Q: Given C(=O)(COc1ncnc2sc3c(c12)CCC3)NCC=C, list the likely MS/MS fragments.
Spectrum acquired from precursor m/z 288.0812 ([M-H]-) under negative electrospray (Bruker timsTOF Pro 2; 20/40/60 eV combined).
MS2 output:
171.0573 681
191.0285 151 C9H7N2OS-
205.0446 999 C10H9N2OS-
